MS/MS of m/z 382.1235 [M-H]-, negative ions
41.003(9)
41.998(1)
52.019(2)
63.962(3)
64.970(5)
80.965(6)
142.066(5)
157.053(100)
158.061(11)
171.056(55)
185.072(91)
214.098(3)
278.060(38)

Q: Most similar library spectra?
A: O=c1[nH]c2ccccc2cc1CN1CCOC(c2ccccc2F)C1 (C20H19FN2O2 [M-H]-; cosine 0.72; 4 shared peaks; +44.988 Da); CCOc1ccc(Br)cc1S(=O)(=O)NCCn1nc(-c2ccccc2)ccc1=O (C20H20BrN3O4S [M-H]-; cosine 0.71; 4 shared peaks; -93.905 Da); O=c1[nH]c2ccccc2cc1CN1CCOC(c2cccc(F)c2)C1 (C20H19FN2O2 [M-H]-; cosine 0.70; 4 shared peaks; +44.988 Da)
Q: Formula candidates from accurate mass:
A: C15H24F2NO6P (-0.4 ppm), C20H21N3O3S (+1.1 ppm), C25H18FNO2 (-3.6 ppm); 58 CHNOPSFCl formulas within 5 ppm
Q: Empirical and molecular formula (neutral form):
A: C20H21N3O3S
Q: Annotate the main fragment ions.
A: 278.060 C12H12N3O3S-; 185.072 C11H9N2O-; 171.056 C10H7N2O-; 64.970 HO2S-; 63.962 O2S-
Q: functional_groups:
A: sulfonamide; benzene ring
Q: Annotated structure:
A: O=c1ccc(-c2ccccc2)nn1CCNS(=O)(=O)CCc1ccccc1
Q: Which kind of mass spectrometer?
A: Orbitrap ID-X, MSn scans merged into one pseudo-MS2
Q: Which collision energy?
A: merged NCE 15/20/40/60
